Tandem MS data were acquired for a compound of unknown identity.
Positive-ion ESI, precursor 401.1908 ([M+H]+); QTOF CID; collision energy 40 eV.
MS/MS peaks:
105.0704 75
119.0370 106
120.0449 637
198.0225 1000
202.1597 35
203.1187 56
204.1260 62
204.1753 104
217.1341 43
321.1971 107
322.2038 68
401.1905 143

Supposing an [M+H]+ ion, M works out to 401.1908 - 1.0073 = 400.1835 Da.
Taking C22H28N2O3S from the 106 candidates at 10 ppm (+3.6 ppm error, RDBE 10).
Annotated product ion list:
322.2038 C21H26N2O+, loss of CH3O2S
321.1971 C21H25N2O+, loss of CH4O2S
204.1753 C14H22N+, loss of C8H7NO3S
198.0225 C8H8NO3S+, loss of C14H21N
120.0449 C7H6NO+, loss of C15H23NO2S
119.0370 C7H5NO+, loss of C15H24NO2S
105.0704 C8H9+, loss of C14H20N2O3S
Here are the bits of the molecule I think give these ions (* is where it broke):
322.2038 *Nc1ccc(C(=O)N2CCC(CCc3ccc(C)cc3)CC2)cc1
321.1971 *Nc1ccc(C(=O)N2CCC(CCc3ccc(C)cc3)CC2)cc1
204.1753 *N1CCC(CCc2ccc(C)cc2)CC1
198.0225 *C(=O)c1ccc(NS(C)(=O)=O)cc1
Output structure Cc1ccc(CCC2CCN(C(=O)c3ccc(NS(C)(=O)=O)cc3)CC2)cc1, formula C22H28N2O3S.
Caveat: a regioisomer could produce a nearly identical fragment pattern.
